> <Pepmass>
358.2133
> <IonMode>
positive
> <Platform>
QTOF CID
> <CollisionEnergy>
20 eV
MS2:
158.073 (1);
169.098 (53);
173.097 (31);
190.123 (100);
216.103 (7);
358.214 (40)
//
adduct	[M+H]+
neutral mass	357.2052
precursor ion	C20H28N3O3+
fragments	190.123 C12H16NO+; 173.097 C12H13O+; 169.098 C8H13N2O2+
formula	C20H27N3O3
rdbe	9
groups	lactam, methoxy, urea, benzene ring
smiles	COc1ccc2c(c1)C1(CC1)CN(C(=O)NCC1CCN(C)C(=O)C1)C2
